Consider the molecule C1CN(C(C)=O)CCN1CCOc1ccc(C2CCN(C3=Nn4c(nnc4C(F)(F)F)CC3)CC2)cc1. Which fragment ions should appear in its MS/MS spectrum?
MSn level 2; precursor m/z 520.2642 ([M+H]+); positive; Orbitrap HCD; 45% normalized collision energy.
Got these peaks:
86.0599:10 99.0916:10 112.0756:46 113.1073:94 141.1023:25 155.1178:100 315.2183:12 478.2535:27
